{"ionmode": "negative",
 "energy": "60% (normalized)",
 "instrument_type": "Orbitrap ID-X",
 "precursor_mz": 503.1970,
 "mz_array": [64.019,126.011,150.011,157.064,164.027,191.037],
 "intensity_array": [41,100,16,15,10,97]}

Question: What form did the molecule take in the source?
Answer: [M-H]-
Question: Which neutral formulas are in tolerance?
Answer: C27H29ClN6O2 (+0.4 ppm), C19H35F3N4O4S2 (-1.8 ppm), C26H42Cl2OS2 (-2.3 ppm), C23H36O10S (+2.7 ppm), C15H31F2N8O7P (+4.2 ppm); 168 CHNOPSFCl formulas within 5 ppm
Question: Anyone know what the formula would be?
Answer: C27H29ClN6O2
Question: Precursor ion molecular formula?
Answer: C27H28ClN6O2-
Question: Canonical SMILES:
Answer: Cc1c(C(=O)Nc2ccc(N3CCC(N4CCOCC4)CC3)c(C#N)c2)cnn1-c1ccc(Cl)cc1
